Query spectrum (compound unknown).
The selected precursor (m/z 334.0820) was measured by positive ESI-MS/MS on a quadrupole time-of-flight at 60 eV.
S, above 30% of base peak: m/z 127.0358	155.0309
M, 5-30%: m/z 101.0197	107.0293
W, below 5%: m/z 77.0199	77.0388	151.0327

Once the [M+H]+ adduct is accounted for, M = 334.0820 - 1.0073 = 333.0747 Da.
Elemental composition C16H13F2N3OS (0.0 ppm, RDBE 11), picked from 82 formulas within 10 ppm.
Interpretation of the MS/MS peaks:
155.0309 C8H5F2O+, loss of C8H9N3S
127.0358 C7H5F2+, loss of C9H9N3OS
107.0293 C7H4F+, loss of C9H10FN3OS
Substructure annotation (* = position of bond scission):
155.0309 *C(=O)c1cc(F)c(C)cc1F
127.0358 *c1cc(F)c(C)cc1F
The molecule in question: 2-amino-6-(2,5-difluoro-4-methylbenzoyl)-4H,5H,6H,7H-thieno[2,3-c]pyridine-3-carbonitrile (C16H13F2N3OS), SMILES Cc1cc(F)c(C(=O)N2CCc3c(sc(N)c3C#N)C2)cc1F.
